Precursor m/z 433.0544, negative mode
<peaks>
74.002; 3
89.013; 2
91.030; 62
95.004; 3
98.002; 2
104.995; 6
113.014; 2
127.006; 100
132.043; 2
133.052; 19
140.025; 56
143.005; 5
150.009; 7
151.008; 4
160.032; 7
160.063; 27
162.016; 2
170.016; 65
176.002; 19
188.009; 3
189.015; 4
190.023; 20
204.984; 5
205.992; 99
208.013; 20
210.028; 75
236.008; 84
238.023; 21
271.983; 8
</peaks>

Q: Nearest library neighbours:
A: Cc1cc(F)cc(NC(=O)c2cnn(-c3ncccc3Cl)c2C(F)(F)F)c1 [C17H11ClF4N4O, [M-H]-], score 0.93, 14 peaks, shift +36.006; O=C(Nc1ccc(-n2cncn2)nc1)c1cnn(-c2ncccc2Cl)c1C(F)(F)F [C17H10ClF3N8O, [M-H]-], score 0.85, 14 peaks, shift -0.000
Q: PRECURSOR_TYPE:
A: [M-H]-
Q: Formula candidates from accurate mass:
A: C13H15ClF4N4O6 (+0.1 ppm), C17H10ClF3N8O (-0.3 ppm), C14H11ClN10O5 (+3.3 ppm), C23H18Cl2F2O2 (-8.1 ppm), C20H14ClF3N4S (+8.5 ppm); 349 CHNOPSFCl formulas within 10 ppm
Q: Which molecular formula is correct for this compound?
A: C17H10ClF3N8O
Q: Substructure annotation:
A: amide, pyridine, pyrazole, trifluoromethyl, aryl chloride
Q: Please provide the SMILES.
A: O=C(Nc1ccc(-n2nccn2)nc1)c1cnn(-c2ncccc2Cl)c1C(F)(F)F
Q: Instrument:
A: Bruker timsTOF Pro 2
Q: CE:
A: 60 eV
Q: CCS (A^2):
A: 198.7
